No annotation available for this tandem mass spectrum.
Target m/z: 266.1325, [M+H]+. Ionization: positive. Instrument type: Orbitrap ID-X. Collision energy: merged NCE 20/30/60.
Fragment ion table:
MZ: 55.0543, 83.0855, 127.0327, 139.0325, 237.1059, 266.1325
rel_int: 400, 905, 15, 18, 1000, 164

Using [M+H]+, the arithmetic 266.1325 - 1.0073 gives 265.1252 Da for M.
Accurate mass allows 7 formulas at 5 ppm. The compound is C13H19N3OS (+1.3 ppm, 6 rings plus double bonds).
Formulas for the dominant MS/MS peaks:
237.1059 C12H17N2OS+, loss of CH3N
83.0855 C6H11+, loss of C7H9N3OS
55.0543 C4H7+, loss of C9H13N3OS
This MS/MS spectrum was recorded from CC1(C(=O)Nc2nc3c(s2)CNCC3)CCCC1, which has the formula C13H19N3OS.
Other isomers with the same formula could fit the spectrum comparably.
